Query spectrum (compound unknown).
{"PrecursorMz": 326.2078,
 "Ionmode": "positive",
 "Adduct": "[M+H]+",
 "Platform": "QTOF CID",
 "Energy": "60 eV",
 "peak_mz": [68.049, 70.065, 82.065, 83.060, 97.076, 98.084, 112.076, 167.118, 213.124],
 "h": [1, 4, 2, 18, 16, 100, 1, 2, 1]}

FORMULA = C16H27N3O4
SMILES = O=C(CN1CCN(C2(C(=O)O)CCOC2)CC1)N1CCCCC1
